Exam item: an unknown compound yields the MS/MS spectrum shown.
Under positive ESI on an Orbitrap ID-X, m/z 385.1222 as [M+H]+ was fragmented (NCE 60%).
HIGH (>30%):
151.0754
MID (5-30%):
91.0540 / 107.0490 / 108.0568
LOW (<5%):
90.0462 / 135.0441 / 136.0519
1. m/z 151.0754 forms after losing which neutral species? C11H10N2O2S
2. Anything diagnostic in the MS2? 107.0490 = hydroxybenzyl; 91.0540 = benzyl/tropylium
3. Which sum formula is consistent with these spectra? C20H20N2O4S
4. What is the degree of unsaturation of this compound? 12
5. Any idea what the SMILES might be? COc1ccc(CNCc2csc(-c3ccc4c(c3)OCO4)n2)cc1OC
